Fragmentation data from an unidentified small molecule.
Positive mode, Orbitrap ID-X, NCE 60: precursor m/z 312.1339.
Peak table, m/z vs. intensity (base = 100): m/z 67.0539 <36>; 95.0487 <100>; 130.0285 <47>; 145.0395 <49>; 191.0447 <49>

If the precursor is [M+H]+, then M = 312.1339 - 1.0073 = 311.1266 Da.
With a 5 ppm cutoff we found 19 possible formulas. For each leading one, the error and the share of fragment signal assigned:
C17H17N3O3 -1.2 ppm, 100%
C12H18ClN7O +1.6 ppm, 100%
C11H18N7O2P +2.1 ppm, 100%
C10H17N9OS -3.4 ppm, 100%
Tied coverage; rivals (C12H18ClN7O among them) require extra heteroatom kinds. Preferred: C17H17N3O3, -1.2 ppm, RDBE 11.
Fragment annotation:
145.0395 C8H5N2O+, loss of C9H13NO2
130.0285 C8H4NO+, loss of C9H14N2O2
95.0487 C6H7O+, loss of C11H11N3O2
67.0539 C5H7+, loss of C12H11N3O3
Q: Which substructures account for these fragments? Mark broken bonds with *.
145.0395 *c1nn(*)c(=O)c2ccccc12
95.0487 *C(C)c1ccco1
Annotation: CCn1nc(C(=O)NC(C)c2ccco2)c2ccccc2c1=O, C17H17N3O3
